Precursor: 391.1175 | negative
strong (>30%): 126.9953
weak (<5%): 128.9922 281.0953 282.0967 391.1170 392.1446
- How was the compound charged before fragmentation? [M+HCOO]-
- Neutral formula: C17H19ClN4O2
- Seeing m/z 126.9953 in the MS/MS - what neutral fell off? C12H16N4O3
- Proposed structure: c1(OCCNC(=O)CN2CCc3cncnc3C2)cccc(Cl)c1
- Which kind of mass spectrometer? Bruker timsTOF Pro 2
- Which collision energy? 20 eV
- CCS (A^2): 194.7
